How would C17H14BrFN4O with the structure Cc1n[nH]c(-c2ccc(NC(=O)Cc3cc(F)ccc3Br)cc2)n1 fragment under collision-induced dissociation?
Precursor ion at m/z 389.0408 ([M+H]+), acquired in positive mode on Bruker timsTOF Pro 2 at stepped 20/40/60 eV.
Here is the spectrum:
strong (>30%): 174.090 175.098 389.042
medium (5-30%): 92.049 107.061 119.061 134.072 147.079 176.082 186.956 201.078
CCS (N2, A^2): 189.8
